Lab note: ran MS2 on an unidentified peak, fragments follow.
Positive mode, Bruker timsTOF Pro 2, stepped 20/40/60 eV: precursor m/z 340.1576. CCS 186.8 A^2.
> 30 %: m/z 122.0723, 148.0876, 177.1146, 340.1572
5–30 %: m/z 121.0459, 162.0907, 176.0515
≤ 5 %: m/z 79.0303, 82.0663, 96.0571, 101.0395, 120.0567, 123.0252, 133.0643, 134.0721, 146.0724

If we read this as [M+H]+, the neutral should be 340.1576 - 1.0073 = 339.1503 Da.
41 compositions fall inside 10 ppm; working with C18H18FN5O (+2.3 ppm; RDBE 12).
Explained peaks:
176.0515 C10H7FNO+, loss of C8H12N4
82.0663 C5H8N+, loss of C13H11FN4O
Compound: Fc1cccc(-c2cnc(CN3CCN(c4ncccn4)CC3)o2)c1; Formula: C18H18FN5O
